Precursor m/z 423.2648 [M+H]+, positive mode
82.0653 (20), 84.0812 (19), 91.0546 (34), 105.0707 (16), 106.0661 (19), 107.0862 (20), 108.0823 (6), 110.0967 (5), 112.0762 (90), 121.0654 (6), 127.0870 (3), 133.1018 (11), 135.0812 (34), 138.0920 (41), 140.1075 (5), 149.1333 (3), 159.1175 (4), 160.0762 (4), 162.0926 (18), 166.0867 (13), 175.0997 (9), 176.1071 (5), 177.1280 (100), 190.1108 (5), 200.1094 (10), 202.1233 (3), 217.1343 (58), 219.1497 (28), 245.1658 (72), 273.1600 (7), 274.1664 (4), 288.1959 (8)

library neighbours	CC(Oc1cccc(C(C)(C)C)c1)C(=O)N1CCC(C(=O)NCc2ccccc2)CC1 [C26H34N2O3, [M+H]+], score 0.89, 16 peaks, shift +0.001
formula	C26H34N2O3
diagnostic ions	91.0546 = benzyl/tropylium; 84.0812 = tetrahydropyridinium (piperidine type)
smiles	Cc1cc(OC(C)C(=O)N2CCC(C(=O)NCc3ccccc3)CC2)ccc1C(C)C
instrument	Bruker timsTOF Pro 2
collision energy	40 eV
ccs	210.3
